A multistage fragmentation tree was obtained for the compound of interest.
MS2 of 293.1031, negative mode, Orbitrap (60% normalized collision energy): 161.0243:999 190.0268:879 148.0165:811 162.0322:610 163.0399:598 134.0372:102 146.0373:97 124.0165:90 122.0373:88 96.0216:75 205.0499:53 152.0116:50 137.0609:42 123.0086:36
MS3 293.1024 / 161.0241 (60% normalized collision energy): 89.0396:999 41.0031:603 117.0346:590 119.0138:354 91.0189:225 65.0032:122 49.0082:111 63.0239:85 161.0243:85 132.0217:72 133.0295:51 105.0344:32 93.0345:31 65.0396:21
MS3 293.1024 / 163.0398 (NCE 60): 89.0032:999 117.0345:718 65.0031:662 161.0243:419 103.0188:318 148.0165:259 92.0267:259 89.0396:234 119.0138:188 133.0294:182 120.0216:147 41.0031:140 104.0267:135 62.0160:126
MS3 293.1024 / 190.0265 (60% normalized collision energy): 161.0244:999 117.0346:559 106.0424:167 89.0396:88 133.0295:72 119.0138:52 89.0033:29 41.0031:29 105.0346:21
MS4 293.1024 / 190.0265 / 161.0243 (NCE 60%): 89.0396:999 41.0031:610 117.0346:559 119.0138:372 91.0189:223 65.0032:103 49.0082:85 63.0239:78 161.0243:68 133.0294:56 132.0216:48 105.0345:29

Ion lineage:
C15H17O6-, minus C6H12O3 gives C9H5O3-
C15H17O6-, minus C6H10O3 gives C9H7O3-
C15H17O6-, minus C5H11O2 gives C10H6O4-, minus CHO gives C9H5O3-
ADDUCT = [M-H]-
FORMULA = C15H18O6
CLASS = Isocoumarins and derivatives
SMILES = COc1cc(O)c2c(=O)oc(CC(O)CC(C)O)cc2c1
NAME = 3-(2,4-dihydroxypentyl)-8-hydroxy-6-methoxyisochromen-1-one
